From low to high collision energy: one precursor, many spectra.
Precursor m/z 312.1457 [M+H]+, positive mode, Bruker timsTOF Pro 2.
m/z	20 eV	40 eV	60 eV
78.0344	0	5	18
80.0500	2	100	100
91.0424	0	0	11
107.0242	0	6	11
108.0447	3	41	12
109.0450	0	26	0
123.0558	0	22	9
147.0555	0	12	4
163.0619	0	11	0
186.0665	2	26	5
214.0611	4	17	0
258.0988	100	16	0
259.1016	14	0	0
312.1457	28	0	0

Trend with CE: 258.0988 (C12H12N5O2+) dominant early, 80.0500 (C5H6N+) dominant late.
1. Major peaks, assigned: 258.0988 C12H12N5O2+; 163.0619 C7H7N4O+; 147.0555 C8H7N2O+; 123.0558 C6H7N2O+; 108.0447 C6H6NO+; 91.0424 C6H5N+; 80.0500 C5H6N+; 78.0344 C5H4N+
2. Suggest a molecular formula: C16H17N5O2
3. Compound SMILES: Cc1noc2ncnc(NCc3ccnc(OCC4CC4)c3)c12
4. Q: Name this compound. N-{[2-(cyclopropylmethoxy)pyridin-4-yl]methyl}-3-methyl-[1,2]oxazolo[5,4-d]pyrimidin-4-amine
